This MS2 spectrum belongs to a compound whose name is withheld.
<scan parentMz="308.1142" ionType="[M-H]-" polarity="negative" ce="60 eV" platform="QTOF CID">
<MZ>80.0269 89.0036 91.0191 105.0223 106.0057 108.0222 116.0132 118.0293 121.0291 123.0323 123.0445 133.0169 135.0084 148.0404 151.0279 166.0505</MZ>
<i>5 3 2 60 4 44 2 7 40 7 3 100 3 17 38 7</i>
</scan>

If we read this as [M-H]-, the neutral should be 308.1142 + 1.0073 = 309.1215 Da.
Accurate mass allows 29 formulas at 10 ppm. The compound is C15H19NO6 (+0.8 ppm, 7 rings plus double bonds).
Top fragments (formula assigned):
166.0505 C8H8NO3-, loss of C7H10O3
151.0279 C7H5NO3-, loss of C8H13O3
148.0404 C8H6NO2-, loss of C7H12O4
133.0169 C7H3NO2-, loss of C8H15O4
123.0323 C6H5NO2-, loss of C9H13O4
121.0291 C7H5O2-, loss of C8H13NO4
118.0293 C7H4NO-, loss of C8H14O5
108.0222 C6H4O2-, loss of C9H14NO4
105.0223 C6H3NO-, loss of C9H15O5
We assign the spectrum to 2-[4-(2-hydroxy-4-methoxybenzamido)oxan-4-yl]acetic acid, formula C15H19NO6, SMILES COc1ccc(C(=O)NC2(CC(=O)O)CCOCC2)c(O)c1.
